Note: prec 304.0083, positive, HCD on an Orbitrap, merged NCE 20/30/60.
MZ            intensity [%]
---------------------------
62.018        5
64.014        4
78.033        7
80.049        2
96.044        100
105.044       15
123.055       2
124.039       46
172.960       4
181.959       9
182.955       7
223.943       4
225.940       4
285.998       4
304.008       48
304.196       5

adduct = [M+H]+
neutral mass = 303.0007
formula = C13H10BrN3O
groups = amide, benzene ring, pyridine, aryl bromide
smiles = O=C(NN=Cc1cccc(Br)c1)c1ccccn1
